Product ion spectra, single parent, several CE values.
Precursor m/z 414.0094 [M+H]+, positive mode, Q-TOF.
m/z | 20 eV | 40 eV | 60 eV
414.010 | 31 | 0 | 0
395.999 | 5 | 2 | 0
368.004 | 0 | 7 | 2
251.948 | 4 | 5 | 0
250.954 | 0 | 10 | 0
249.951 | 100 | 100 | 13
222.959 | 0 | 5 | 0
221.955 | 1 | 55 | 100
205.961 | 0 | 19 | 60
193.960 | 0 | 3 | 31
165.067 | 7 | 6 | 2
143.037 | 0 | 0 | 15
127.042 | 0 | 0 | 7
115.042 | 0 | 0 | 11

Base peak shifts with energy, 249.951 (C10H5BrNO2+) first, then 221.955 (C9H5BrNO+) at the top of the ramp.
Fragments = 249.951 C10H5BrNO2+; 221.955 C9H5BrNO+; 205.961 C9H5BrN+; 193.960 C8H5BrN+; 143.037 C9H5NO+; 115.042 C8H5N+
Formula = C18H12BrN3O4
Smiles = Cn1c(=O)oc2cc(NC(=O)c3c(O)cnc4c(Br)cccc34)ccc21
